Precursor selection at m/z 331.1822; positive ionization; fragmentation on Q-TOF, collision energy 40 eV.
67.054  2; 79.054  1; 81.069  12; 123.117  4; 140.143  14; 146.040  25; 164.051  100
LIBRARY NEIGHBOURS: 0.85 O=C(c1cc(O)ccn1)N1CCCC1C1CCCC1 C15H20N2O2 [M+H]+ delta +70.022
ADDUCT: [M+H]+
CANDIDATE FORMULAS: C21H27ClO (-0.4 ppm), C10H26N4O8 (-0.4 ppm), C19H23FN2O2 (+1.7 ppm), C14H24ClFN6 (+4.3 ppm), C17H22F4N2 (+9.1 ppm); 37 CHNOPSFCl formulas within 10 ppm
FORMULA: C19H23FN2O2
PRECURSOR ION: C19H24FN2O2+
FRAGMENTS: 164.051 C9H7FNO+; 146.040 C9H5FN+; 140.143 C9H18N+; 123.117 C9H15+; 81.069 C6H9+
SMILES: c1cc(F)cc2c1C(C(=O)N1CCCC3CCCCC31)CC(=O)N2
